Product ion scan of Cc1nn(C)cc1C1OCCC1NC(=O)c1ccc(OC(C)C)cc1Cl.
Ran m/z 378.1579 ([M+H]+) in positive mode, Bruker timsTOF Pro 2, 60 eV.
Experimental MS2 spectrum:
strong [over 30%]: 154.9898. medium [5 to 30%]: 98.9999 126.9948. weak [up to 5%]: 72.9844.
